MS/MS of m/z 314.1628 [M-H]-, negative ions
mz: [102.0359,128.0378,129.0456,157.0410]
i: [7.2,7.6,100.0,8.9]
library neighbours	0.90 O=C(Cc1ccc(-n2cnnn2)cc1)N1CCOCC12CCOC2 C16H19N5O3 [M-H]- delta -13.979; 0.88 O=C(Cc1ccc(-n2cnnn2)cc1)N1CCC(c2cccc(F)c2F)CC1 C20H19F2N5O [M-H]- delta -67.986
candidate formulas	C16H21N5O2 (+1.7 ppm), C16H29NOS2 (+3.2 ppm), C11H21F4N5O (+5.9 ppm), C13H27F2NO3S (+6.7 ppm), C11H19F2N9 (-9.7 ppm); 24 CHNOPSFCl formulas within 10 ppm
formula	C16H21N5O2
fragments	102.0359 C7H4N-
groups	amide, benzene ring, morpholine
smiles	CC1CN(C(=O)Cc2ccc(-n3cnnn3)cc2)CC(C)(C)O1
instrument	Bruker timsTOF Pro 2
collision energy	60 eV
ccs	184.1
